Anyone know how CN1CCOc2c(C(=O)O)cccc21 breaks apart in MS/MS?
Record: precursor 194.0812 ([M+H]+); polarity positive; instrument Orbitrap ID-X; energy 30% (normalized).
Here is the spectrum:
TALL [> 30 %]: [176.070 [C10H10NO2+]]
MEDIUM [5–30 %]: [148.075 [C9H10NO+], 120.081 [C8H10N+], 166.086 [C9H12NO2+], 194.080 [C10H12NO3+], 150.091 [C9H12NO+]]
SHORT [≤ 5 %]: [148.039 [C8H6NO2+], 135.068 [C8H9NO+], 138.055 [C7H8NO2+]]
